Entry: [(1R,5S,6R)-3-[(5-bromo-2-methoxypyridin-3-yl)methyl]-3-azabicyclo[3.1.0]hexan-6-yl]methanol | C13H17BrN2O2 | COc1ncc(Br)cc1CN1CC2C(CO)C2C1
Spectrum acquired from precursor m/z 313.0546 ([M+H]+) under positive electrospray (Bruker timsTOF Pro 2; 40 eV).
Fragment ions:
m/z = 90.035 | y = 6 | ion = C6H4N+; m/z = 91.043 | y = 8 | ion = C6H5N+; m/z = 93.058 | y = 3 | ion = C6H7N+; m/z = 142.950 | y = 3; m/z = 169.961 | y = 100 | ion = C6H5BrN+; m/z = 171.976 | y = 18 | ion = C6H7BrN+; m/z = 187.971 | y = 7 | ion = C6H7BrNO+; m/z = 199.971 | y = 32 | ion = C7H7BrNO+
CCS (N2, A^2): 164.0
